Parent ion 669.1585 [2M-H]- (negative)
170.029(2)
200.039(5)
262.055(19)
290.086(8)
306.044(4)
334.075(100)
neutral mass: 335.0827
formula: C16H17NO5S
fragments: 334.075 C16H16NO5S-; 306.044 C14H12NO5S-; 290.086 C15H16NO3S-; 262.055 C13H12NO3S-; 200.039 C8H10NO3S-
groups: carboxylic acid; sulfonamide; benzene ring
smiles: CCOc1cccc(S(=O)(=O)NCc2cccc(C(=O)O)c2)c1
name: 3-[(3-ethoxybenzenesulfonamido)methyl]benzoic acid
instrument: Bruker timsTOF Pro 2
collision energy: stepped 20/40/60 eV
ccs: 237.0
